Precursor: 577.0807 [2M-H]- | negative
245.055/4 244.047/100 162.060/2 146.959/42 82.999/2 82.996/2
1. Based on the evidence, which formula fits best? C11H15NO4S2
2. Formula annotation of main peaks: 244.047 C10H14NO2S2-, 146.959 C4H3O2S2-
3. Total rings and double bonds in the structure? 5
4. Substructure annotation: carboxylic acid, sulfonamide, pyrrolidine, thiophene
5. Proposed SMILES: CC1(C)CCN(S(=O)(=O)c2csc(C(=O)O)c2)C1
6. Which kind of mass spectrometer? Bruker timsTOF Pro 2
7. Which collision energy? 60 eV
8. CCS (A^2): 222.4
